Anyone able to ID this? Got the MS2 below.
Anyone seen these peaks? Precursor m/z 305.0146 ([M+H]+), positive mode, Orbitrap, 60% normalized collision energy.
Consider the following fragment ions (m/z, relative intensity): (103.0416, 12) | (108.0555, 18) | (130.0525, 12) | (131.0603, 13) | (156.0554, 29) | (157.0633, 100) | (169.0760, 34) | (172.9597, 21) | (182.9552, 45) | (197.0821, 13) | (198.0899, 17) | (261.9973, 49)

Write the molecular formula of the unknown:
C11H9BrN6
Elucidated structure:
Cc1[nH]ncc1-c1nnnn1-c1ccc(Br)cc1
